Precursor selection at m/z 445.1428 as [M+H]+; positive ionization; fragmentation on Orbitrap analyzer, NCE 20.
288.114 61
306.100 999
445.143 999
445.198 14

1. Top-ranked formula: C22H22ClFN4O3
2. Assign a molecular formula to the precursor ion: C22H23ClFN4O3+
3. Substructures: amide, imide, tertiary amine, urea, benzene ring, piperidine, aryl fluoride
4. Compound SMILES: O=C(CN1CCC2(CC1)NC(=O)N(Cc1ccc(Cl)cc1)C2=O)Nc1ccccc1F
